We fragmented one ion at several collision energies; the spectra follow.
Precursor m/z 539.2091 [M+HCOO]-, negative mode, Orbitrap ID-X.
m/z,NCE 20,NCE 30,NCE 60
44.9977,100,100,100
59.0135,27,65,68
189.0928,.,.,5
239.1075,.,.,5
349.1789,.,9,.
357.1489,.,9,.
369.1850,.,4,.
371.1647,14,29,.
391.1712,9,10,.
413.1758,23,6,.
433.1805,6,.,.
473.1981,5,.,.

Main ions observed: 59.0135 C2H3O2-; 44.9977 CHO2-. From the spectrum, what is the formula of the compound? C26H32F2O7. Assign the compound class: Pregnane steroids. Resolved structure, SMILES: CC(=O)OCC(=O)C1(OC(C)=O)C(C)CC2C3CC(F)C4=CC(=O)C=CC4(C)C3(F)C(O)CC21C. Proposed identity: Diflorasone diacetate.
